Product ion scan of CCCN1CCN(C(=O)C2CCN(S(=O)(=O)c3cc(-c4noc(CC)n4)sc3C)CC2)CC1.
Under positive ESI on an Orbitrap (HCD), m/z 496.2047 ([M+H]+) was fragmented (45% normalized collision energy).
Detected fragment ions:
peak_mz,Int.
82.0646,13
86.0958,4
127.1224,7
129.1380,83
193.0425,4
209.0378,8
217.1336,16
257.0047,100
286.0317,27
335.0804,5
340.0782,16
363.1132,5
368.0740,5
453.1631,5
